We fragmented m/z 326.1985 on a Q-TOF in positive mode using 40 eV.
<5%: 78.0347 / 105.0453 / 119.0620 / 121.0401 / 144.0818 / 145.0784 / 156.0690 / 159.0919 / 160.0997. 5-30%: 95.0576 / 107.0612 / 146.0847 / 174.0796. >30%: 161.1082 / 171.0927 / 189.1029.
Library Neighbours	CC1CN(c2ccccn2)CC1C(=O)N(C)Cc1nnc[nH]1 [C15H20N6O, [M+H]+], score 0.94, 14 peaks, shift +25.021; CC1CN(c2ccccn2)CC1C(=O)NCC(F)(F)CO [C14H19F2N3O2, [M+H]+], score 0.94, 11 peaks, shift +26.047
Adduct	[M+H]+
Formula	C18H23N5O
Precursor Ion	C18H24N5O+
Fragments	189.1029 C11H13N2O+; 171.0927 C11H11N2+; 161.1082 C10H13N2+; 146.0847 C9H10N2+; 144.0818 C10H10N+; 107.0612 C6H7N2+
Smiles	CC1CN(c2ccccn2)CC1C(=O)N(C)CCc1cnccn1
